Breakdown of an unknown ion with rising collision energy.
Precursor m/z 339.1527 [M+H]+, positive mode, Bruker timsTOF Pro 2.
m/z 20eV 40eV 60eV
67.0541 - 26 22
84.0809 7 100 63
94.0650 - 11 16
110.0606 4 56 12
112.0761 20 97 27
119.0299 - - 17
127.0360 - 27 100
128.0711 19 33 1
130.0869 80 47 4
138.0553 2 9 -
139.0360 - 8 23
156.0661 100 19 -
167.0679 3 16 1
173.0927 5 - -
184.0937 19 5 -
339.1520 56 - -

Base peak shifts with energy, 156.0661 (C7H10NO3+) first, then 127.0360 (C7H5F2+) at the top of the ramp.
Which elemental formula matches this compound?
C17H20F2N2O3
Deduced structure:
O=C(O)C1CCN(C(=O)NCC2(c3ccc(F)cc3F)CC2)CC1
